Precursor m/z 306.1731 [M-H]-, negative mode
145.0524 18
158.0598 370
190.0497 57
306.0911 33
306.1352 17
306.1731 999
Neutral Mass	307.1797
Candidate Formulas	C15H22FN5O (-1.5 ppm), C18H21N5 (+2.2 ppm), C14H29NO4S (-4.4 ppm); 8 CHNOPSFCl formulas within 5 ppm
Formula	C18H21N5
Groups	tertiary amine; benzene ring; pyridine; pyrimidine
Smiles	Cc1ccc(C(CNc2ncnc3ncccc23)N(C)C)cc1
Instrument	Orbitrap ID-X
Collision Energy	NCE 20%
